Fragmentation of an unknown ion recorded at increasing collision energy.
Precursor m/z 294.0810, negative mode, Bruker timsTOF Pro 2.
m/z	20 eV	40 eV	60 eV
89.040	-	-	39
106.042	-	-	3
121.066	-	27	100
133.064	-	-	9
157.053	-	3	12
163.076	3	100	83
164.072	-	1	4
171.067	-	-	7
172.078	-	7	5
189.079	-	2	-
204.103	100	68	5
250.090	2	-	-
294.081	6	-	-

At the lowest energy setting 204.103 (C12H14NO2-) is the base peak; at the highest, 121.066 (C8H9O-) is.
Precursor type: [M-H]-. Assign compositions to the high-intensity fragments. 204.103 C12H14NO2-; 121.066 C8H9O-; 89.040 C7H5-. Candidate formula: C14H17NO4S. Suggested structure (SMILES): COCc1cccc(C(=O)NC2(C(=O)O)CCSC2)c1.
